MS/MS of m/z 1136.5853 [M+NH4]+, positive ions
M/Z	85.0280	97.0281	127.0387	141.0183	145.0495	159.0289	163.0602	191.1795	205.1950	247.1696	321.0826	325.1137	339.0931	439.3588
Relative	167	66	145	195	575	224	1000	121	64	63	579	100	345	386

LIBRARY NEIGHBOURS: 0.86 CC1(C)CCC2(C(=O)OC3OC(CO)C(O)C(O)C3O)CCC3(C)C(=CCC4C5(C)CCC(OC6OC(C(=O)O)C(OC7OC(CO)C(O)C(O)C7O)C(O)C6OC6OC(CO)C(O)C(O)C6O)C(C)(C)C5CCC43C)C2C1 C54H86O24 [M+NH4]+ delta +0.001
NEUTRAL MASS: 1118.5509
FORMULA: C54H86O24
CLASS: Prenol lipids / Terpene glycosides
SMILES: CC1(C)CCC2(C(=O)OC3OC(CO)C(O)C(O)C3O)CCC3(C)C(=CCC4C5(C)CCC(OC6OC(C(=O)O)C(OC7OC(CO)C(O)C(O)C7O)C(OC7OC(CO)C(O)C(O)C7O)C6O)C(C)(C)C5CCC43C)C2C1
INSTRUMENT: Orbitrap ID-X
COLLISION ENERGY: NCE 20
